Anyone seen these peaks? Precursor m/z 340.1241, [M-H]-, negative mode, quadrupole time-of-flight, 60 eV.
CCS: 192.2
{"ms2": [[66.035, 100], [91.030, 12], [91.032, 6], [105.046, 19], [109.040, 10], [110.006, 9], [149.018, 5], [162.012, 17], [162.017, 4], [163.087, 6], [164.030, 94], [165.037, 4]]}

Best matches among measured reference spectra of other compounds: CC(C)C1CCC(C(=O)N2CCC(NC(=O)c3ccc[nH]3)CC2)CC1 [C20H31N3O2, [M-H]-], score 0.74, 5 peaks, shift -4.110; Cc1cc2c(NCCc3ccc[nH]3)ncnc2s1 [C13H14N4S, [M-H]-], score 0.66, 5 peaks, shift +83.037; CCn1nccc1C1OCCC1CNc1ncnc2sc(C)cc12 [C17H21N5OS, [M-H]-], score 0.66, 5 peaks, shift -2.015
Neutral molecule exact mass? 341.1310
MolecularFormula: C17H19N5OS
From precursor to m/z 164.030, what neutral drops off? C10H12N2O
SMILES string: Cc1cc2c(N3CCC(NC(=O)c4ccc[nH]4)CC3)ncnc2s1
